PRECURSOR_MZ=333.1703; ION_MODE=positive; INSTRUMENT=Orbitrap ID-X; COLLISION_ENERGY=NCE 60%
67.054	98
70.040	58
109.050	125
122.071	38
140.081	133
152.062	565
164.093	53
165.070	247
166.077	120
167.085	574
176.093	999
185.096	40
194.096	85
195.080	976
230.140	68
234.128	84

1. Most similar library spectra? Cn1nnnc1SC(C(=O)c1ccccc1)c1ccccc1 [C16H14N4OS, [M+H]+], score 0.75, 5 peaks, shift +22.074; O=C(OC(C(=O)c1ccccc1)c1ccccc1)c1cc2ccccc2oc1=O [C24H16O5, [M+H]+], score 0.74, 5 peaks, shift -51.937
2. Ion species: [M+H]+
3. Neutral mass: 332.1637
4. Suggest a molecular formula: C20H20N4O
5. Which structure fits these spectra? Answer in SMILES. Cc1ccc(-c2ccc(C(=O)N3CC(Cn4ccnn4)C3)cc2)cc1
